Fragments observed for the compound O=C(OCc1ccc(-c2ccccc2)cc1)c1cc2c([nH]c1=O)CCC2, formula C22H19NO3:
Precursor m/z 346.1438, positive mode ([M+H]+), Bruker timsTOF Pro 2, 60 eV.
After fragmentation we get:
strong (>30%): 152.063 [C12H8+] 165.071 [C13H9+] 167.086 [C13H11+]
medium (5-30%): 128.063 141.071
weak (<5%): 151.055 [C12H7+]
Ion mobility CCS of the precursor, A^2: 187.1
